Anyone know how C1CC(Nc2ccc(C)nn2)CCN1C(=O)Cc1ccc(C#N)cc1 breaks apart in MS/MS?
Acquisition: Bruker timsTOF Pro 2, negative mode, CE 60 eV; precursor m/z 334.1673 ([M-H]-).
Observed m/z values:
107.061:10 C6H7N2-
108.058:100 C5H6N3-
114.035:19 C8H4N-
116.051:4 C8H6N-
132.058:3 C7H6N3-
134.073:50 C7H8N3-
142.031:51 C9H4NO-
191.131:5 C10H15N4-
